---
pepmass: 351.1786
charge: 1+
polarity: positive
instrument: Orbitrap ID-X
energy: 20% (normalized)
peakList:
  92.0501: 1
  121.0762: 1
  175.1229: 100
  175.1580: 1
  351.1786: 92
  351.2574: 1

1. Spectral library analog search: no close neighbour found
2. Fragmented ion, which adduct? [M+H]+
3. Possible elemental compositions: C18H21F3N4 (-1.5 ppm), C17H28F2O3S (-4.0 ppm), C15H30N2O3S2 (+4.4 ppm); 23 CHNOPSFCl formulas within 5 ppm
4. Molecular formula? C18H21F3N4
5. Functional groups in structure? tertiary amine; pyridine; piperidine; trifluoromethyl
6. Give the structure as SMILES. CN(c1ncccc1C(F)(F)F)C1CCCN(Cc2ccncc2)C1
